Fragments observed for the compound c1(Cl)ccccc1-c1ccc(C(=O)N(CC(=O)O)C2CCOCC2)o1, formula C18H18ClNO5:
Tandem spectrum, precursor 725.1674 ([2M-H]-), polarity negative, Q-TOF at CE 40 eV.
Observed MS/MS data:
> 30 % | 362.080 [C18H17ClNO5-] / 318.090 [C17H17ClNO3-]
5–30 % | 177.012 [C10H6ClO-]
CCS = 253.4
